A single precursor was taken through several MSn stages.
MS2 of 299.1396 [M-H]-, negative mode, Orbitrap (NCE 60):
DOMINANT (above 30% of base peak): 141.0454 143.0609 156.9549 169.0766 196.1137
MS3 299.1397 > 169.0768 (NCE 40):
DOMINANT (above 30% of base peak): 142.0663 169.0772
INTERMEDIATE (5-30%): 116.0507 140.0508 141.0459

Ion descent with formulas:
C17H19N2O3- -(C6H10O3)-> C11H9N2-
1. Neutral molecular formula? C17H20N2O3
2. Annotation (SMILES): COC1CCC(C(=O)O)(n2cc(-c3ccccc3)cn2)CC1
